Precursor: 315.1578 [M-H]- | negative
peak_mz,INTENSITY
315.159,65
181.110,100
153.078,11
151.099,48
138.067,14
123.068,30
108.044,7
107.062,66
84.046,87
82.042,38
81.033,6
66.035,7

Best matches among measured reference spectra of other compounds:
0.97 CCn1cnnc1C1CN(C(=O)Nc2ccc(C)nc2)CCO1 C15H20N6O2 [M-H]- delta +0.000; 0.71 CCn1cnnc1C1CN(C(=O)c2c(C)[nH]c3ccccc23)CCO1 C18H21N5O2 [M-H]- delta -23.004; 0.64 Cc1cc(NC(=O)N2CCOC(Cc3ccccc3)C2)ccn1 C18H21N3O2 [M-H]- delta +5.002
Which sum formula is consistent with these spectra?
C15H20N6O2
What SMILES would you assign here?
CCn1cnnc1C1CN(C(=O)Nc2cncc(C)c2)CCO1
MS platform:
Bruker timsTOF Pro 2
CE:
stepped 20/40/60 eV
Collision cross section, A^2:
178.3
